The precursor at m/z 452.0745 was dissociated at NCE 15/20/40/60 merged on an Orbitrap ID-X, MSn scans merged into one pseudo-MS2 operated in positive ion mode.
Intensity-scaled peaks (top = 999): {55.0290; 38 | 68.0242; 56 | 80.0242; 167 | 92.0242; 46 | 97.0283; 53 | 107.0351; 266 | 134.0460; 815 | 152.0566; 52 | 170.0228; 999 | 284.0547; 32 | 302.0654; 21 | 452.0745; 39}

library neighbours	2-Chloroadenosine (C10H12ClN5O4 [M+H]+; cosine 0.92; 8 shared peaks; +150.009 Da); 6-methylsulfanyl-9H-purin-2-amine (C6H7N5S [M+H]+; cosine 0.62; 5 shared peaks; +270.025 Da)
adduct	[M+H]+
neutral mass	451.0677
formula	C13H18ClN7O7S
precursor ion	C13H19ClN7O7S+
fragments	170.0228 C5H5ClN5+, 134.0460 C5H4N5+, 97.0283 C5H5O2+, 55.0290 C2H3N2+
groups	amide, alcohol, primary amine, sulfonamide, imidazole, pyrimidine, aryl chloride
smiles	CC(N)C(=O)NS(=O)(=O)OCC1OC(n2cnc3c(N)nc(Cl)nc32)C(O)C1O
name	Ascamycin
main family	Streptomycetaceae
